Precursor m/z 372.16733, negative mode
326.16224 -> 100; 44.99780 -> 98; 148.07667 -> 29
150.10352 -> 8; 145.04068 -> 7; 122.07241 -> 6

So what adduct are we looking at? [M+HCOO]-. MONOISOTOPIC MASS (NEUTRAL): 327.1695. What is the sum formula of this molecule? C17H21N5O2. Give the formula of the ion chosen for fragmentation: C18H22N5O4-. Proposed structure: O=C(NCc1nnc2n1CCCC2)C1NCCOc2ccccc21. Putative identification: N-({5H,6H,7H,8H-[1,2,4]triazolo[4,3-a]pyridin-3-yl}methyl)-2,3,4,5-tetrahydro-1,4-benzoxazepine-5-carboxamide. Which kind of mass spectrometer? Orbitrap ID-X, MSn scans merged into one pseudo-MS2. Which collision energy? NCE 15/20/40/60 merged.
